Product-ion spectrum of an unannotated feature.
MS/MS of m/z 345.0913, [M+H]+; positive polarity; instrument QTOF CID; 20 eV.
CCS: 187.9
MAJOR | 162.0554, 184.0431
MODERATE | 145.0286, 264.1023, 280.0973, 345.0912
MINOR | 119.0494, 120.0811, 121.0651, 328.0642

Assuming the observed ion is [M+H]+, M is 345.0913 - 1.0073 = 344.0840 Da.
For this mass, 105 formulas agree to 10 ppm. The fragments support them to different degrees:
C16H14FN4O2P +0.5 ppm, 94%
C15H10F2N6O2 +2.0 ppm, 84%
C17H16N2O4S +2.7 ppm, 100%
C13H15F2N4O3P -2.8 ppm, 99%
C17H16N2O4S explains the most fragment signal, so it is taken as the formula (+2.7 ppm, 11 rings plus double bonds).
Top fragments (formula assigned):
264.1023 C17H14NO2+, loss of H3NO2S
184.0431 C8H10NO2S+, loss of C9H7NO2
162.0554 C9H8NO2+, loss of C8H9NO2S
145.0286 C9H5O2+, loss of C8H12N2O2S
120.0811 C8H10N+, loss of C9H7NO4S
119.0494 C8H7O+, loss of C9H10N2O3S
Structure: CC(NC(=O)c1cc2ccccc2o1)c1ccc(S(N)(=O)=O)cc1 (C17H16N2O4S).
